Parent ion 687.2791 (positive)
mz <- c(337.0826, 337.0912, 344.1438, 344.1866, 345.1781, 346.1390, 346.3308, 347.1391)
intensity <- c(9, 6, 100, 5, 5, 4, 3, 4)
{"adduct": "[2M+H]+", "neutral_mass": "343.1354", "formula": "C18H21N3O2S", "instrument": "Bruker timsTOF Pro 2", "collision_energy": "20 eV", "ccs": "244.3"}
